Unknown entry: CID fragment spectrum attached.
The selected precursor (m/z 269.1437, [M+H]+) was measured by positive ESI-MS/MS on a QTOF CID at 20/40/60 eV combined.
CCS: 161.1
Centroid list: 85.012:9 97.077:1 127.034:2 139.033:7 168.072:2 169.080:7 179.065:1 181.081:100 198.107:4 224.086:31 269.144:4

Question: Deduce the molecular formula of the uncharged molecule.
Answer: C12H20N4OS
Question: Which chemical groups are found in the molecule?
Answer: aniline nitrogen; urea; pyrrolidine; thiazole
Question: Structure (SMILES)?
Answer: N1(c2nc(CCNC(=O)NCC)cs2)CCCC1
Question: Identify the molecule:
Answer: 3-ethyl-1-{2-[2-(pyrrolidin-1-yl)-1,3-thiazol-4-yl]ethyl}urea
